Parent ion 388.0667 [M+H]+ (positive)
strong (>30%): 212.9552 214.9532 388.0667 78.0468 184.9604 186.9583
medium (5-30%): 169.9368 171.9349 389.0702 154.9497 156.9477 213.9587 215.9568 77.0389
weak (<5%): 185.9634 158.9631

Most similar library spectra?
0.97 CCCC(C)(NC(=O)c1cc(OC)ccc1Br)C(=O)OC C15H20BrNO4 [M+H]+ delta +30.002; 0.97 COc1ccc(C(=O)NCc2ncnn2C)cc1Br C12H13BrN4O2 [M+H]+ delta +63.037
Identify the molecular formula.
C18H18BrN3O2
Major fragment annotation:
212.9552 C8H6BrO2+; 184.9604 C7H6BrO+; 154.9497 C6H4Br+; 78.0468 C6H6+; 77.0389 C6H5+
Can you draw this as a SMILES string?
CCCn1c(NC(=O)c2cc(OC)ccc2Br)nc2ccccc21
Title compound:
2-bromo-5-methoxy-N-(1-propyl-1H-1,3-benzodiazol-2-yl)benzamide
Instrument:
Bruker timsTOF Pro 2
CE:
stepped 20/40/60 eV
CCS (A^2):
179.7
